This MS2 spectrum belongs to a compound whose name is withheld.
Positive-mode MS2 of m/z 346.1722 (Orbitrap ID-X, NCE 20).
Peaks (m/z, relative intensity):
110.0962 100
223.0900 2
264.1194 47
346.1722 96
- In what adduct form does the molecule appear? [M+H]+
- From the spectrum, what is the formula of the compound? C19H21F2N3O
- Can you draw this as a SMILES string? C1(n2cc(C)cn2)CC2CCC(C1)N2C(=O)Cc1ccc(F)cc1F
